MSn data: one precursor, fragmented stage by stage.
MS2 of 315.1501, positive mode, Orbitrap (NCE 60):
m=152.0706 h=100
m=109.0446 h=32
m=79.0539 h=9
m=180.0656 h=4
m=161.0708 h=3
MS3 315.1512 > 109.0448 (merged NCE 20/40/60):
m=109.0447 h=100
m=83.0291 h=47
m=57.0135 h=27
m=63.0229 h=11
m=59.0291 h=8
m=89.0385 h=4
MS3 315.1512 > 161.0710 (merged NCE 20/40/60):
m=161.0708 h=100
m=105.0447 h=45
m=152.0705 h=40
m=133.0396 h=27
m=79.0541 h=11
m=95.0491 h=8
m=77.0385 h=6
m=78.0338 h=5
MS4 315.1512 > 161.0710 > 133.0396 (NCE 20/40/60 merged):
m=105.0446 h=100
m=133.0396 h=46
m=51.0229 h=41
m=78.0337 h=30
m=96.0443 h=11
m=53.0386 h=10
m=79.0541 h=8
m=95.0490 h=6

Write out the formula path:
C18H20FN2O2+ -(C11H14N2O2)-> C7H6F+
C18H20FN2O2+ -(C9H11FO)-> C9H9N2O+ -(C2H4)-> C7H5N2O+
What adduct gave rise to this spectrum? [M+H]+
Formula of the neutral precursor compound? C18H19FN2O2
Resolved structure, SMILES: CC(Cc1ccccc1F)NC(=O)c1cc2c(cn1)OCCC2
